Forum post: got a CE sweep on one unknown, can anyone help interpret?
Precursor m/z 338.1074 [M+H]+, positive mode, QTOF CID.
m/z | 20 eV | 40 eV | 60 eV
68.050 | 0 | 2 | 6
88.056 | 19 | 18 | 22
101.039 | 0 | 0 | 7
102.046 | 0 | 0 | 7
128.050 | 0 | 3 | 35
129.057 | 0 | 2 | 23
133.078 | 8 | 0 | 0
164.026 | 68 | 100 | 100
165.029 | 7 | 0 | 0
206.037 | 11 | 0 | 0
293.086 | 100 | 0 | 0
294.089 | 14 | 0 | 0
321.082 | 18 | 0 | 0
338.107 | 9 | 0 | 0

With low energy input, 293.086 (C15H15ClFN2O+) is the prominent product ion; with high energy input, 164.026 (C9H7ClN+) is.
1. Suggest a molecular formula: C16H17ClFN3O2
2. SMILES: NC(=O)C1CC(F)CN1C(=O)CCn1ccc2cc(Cl)ccc21
